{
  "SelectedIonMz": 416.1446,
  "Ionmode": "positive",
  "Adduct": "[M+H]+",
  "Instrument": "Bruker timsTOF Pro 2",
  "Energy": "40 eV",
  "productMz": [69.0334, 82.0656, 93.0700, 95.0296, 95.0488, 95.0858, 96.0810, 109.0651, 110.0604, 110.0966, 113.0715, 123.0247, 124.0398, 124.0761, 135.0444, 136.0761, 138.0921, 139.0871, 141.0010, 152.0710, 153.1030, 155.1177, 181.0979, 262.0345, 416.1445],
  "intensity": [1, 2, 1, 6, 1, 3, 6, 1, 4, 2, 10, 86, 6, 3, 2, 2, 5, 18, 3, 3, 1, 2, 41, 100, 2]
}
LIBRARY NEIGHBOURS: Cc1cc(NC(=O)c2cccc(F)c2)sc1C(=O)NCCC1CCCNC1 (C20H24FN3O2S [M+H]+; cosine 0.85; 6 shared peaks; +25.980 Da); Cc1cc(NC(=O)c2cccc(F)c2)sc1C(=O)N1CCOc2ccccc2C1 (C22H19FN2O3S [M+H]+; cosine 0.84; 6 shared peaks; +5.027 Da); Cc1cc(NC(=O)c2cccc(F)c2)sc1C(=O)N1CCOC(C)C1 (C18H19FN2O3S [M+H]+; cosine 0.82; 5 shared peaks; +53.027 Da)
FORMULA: C21H22FN3O3S
SMILES: c1(NC(=O)c2cccc(F)c2)cc(C)c(C(=O)N2CCC3(CC2)CNC(=O)C3)s1
